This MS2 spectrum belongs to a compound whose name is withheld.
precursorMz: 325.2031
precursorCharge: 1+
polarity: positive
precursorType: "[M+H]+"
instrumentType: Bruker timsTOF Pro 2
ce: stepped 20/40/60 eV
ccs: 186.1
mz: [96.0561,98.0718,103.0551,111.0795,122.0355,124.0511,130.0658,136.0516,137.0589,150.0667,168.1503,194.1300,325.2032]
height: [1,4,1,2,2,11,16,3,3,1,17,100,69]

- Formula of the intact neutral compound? C19H24N4O
- Molecular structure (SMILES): CC(C)CCc1cc(NC(=O)Cc2c[nH]c3ccccc23)n(C)n1
